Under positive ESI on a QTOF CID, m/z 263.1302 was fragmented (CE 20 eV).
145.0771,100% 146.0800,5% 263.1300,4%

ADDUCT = [M+H]+
CANDIDATE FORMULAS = C13H23FS2 (+1.5 ppm), C16H14N4 (+4.1 ppm), C11H20FN2O2P (-6.6 ppm); 16 CHNOPSFCl formulas within 10 ppm
FORMULA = C16H14N4
PRECURSOR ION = C16H15N4+
FRAGMENTS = 145.0771 C9H9N2+
NAME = 3-[({5-methylimidazo[1,2-a]pyridin-2-yl}methyl)amino]benzonitrile
SMILES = n1c(CNc2cccc(C#N)c2)cn2c(C)cccc12
